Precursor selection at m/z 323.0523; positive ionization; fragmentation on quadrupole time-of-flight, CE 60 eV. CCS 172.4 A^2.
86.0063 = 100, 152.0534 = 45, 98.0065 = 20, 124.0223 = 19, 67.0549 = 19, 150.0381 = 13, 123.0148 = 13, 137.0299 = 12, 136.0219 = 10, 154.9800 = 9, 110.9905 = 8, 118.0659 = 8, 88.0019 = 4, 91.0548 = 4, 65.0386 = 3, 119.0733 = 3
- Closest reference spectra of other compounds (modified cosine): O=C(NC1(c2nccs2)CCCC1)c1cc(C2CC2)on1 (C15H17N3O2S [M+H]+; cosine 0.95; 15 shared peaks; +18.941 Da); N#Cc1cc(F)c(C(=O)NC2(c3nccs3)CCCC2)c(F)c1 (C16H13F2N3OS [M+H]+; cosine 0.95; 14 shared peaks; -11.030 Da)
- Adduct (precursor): [M+H]+
- State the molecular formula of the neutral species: C14H14N2O3S2
- Give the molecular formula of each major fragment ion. 152.0534 C8H10NS+; 98.0065 C4H4NS+; 86.0063 C3H4NS+
- Candidate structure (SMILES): O=C(O)c1ccc(C(=O)NC2(c3nccs3)CCCC2)s1
